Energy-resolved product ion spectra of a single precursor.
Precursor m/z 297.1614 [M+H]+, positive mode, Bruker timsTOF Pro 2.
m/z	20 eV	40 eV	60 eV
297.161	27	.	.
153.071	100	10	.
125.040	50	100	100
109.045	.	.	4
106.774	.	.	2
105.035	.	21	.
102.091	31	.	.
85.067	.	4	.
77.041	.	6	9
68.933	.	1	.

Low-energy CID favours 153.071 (C9H10FO+), whereas high-energy CID favours 125.040 (C7H6FO+).
{"formula": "C15H21FN2O3", "smiles": "CCOc1ccc(CNC(=O)NCC2CCOC2)cc1F"}
